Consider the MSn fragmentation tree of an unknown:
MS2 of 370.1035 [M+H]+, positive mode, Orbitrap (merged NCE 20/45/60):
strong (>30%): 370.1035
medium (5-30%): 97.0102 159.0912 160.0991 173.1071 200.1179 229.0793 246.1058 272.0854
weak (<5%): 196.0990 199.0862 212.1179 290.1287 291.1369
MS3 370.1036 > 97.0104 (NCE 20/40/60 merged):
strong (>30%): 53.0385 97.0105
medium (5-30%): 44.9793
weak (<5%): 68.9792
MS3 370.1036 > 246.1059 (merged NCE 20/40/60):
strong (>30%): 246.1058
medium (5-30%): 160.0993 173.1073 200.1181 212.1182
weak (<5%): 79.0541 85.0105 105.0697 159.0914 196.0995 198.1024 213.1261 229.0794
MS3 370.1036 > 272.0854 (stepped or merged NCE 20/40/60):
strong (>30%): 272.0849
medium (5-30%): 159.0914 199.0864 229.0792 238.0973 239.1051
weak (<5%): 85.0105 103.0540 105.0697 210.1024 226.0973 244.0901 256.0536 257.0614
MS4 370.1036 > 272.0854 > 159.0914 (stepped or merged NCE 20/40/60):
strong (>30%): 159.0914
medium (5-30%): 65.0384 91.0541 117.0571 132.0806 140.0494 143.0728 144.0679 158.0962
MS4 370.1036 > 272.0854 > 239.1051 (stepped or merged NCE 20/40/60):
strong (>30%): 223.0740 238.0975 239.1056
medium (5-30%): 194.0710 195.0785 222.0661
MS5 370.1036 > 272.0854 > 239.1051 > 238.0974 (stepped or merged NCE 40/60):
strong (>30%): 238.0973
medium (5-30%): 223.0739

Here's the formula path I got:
C19H20N3OS2+ -(C14H15N3OS)-> C5H5S+
C19H20N3OS2+ -(C6H4OS)-> C13H16N3S+
C19H20N3OS2+ -(C5H6S)-> C14H14N3OS+ -(HS)-> C14H13N3O+ -(H)-> C14H12N3O+
1. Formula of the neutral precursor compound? C19H19N3OS2
2. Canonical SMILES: Cc1cccc(-n2nc3c(c2NC(=O)Cc2cccs2)CSC3)c1C
